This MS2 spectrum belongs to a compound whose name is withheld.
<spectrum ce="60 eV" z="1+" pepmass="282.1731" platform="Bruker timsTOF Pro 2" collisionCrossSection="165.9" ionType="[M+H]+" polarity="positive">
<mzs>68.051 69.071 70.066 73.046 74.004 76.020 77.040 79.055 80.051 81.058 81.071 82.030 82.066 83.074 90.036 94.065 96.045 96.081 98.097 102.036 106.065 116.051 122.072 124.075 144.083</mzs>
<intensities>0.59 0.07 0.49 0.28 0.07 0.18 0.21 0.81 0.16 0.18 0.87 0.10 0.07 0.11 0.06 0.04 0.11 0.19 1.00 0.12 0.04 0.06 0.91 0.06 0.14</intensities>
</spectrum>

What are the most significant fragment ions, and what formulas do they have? 122.072 C6H8N3+, 98.097 C6H12N+, 81.071 C6H9+, 70.066 C4H8N+, 68.051 C4H6N+
Peak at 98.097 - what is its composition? C6H12N+
Give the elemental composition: C13H20FN5O
Deduced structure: CC1(F)CCCN(C(=O)NCc2nc(C3CC3)n[nH]2)C1
What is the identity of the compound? N-[(3-cyclopropyl-1H-1,2,4-triazol-5-yl)methyl]-3-fluoro-3-methylpiperidine-1-carboxamide
